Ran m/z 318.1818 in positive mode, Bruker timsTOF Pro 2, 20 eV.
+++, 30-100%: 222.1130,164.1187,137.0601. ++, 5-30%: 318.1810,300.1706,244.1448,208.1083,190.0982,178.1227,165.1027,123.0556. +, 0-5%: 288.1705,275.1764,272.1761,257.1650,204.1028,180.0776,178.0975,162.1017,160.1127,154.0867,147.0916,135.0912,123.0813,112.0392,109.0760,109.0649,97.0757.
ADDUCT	[M+H]+
NEUTRAL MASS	317.1739
PRECURSOR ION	C17H24N3O3+
FRAGMENTS	300.1706 C17H22N3O2+; 244.1448 C14H18N3O+; 222.1130 C12H16NO3+; 208.1083 C10H14N3O2+; 190.0982 C10H12N3O+; 165.1027 C9H13N2O+; 164.1187 C9H14N3+; 137.0601 C8H9O2+
NEUTRAL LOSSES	H2O (water) to 300.1706
FORMULA	C17H23N3O3
RDBE	8
GROUPS	amide, furan, pyrazole
SMILES	C(C)n1cc(C2OCCC2NC(=O)c2cc(C)c(CC)o2)cn1
NAME	5-ethyl-N-[(2R,3S)-2-(1-ethyl-1H-pyrazol-4-yl)oxolan-3-yl]-4-methylfuran-2-carboxamide
